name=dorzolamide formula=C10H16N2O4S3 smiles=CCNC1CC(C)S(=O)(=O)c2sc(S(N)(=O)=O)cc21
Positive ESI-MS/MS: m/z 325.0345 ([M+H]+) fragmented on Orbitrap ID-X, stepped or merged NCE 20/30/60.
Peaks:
# m/z	RelativeIntensity
46.065	564
91.054	638
134.019	262
135.026	875
151.021	452
198.988	1000
216.015	405
235.950	240
